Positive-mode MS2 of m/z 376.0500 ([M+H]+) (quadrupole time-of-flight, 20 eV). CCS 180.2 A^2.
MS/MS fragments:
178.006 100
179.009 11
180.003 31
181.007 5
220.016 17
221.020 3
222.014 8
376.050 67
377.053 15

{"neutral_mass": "375.0422", "formula": "C17H11ClFN3O4", "smiles": "Cc1onc(-c2ccccc2Cl)c1C(=O)Nc1cc([N+](=O)[O-])ccc1F", "name": "3-(2-chlorophenyl)-N-(2-fluoro-5-nitrophenyl)-5-methyl-1,2-oxazole-4-carboxamide"}
